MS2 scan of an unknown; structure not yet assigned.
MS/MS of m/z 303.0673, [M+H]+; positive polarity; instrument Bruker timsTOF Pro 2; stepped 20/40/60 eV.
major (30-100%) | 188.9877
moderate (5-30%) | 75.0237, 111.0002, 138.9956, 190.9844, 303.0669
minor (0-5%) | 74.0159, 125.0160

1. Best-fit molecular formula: C13H16Cl2N2O2
2. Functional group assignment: amide, methoxy, tertiary amine, benzene ring, pyrrolidine, aryl chloride
3. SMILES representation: COc1cc(Cl)c(CN2CCC(C(N)=O)C2)cc1Cl
